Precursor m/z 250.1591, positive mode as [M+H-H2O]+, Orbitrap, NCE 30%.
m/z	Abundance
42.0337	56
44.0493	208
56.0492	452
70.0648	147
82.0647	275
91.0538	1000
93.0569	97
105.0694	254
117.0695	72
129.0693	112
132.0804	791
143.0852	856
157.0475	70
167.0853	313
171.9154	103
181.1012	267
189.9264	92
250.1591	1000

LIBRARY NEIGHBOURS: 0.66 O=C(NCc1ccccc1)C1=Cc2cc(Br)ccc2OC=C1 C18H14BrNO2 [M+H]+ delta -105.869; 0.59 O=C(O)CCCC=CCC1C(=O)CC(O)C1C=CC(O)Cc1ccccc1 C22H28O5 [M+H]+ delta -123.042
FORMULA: C18H21NO
FRAGMENTS: 167.0853 C13H11+; 143.0852 C11H11+; 132.0804 C9H10N+; 91.0538 C7H7+; 56.0492 C3H6N+
NAME: Azacyclonol
SMILES: OC(c1ccccc1)(c1ccccc1)C1CCNCC1
